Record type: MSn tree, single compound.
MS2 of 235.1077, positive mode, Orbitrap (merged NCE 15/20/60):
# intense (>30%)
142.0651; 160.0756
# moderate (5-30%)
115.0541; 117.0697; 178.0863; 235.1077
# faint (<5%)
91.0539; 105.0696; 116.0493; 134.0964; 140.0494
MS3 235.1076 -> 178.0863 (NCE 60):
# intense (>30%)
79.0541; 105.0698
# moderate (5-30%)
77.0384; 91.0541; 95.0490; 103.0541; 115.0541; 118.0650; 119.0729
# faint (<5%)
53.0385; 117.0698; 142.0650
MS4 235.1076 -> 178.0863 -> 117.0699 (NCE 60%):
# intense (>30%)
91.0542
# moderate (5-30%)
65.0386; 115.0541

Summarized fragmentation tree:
C12H15N2O3+ -(C2H3NO)-> C10H12NO2+ -(CH3NO2)-> C9H9+
What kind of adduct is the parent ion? [M+H]+
Anyone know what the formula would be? C12H14N2O3
Structure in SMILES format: O=C(O)CNC(=O)N1CCc2ccccc2C1
Any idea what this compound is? 2-[(1,2,3,4-tetrahydroisoquinoline-2-carbonyl)amino]acetic acid
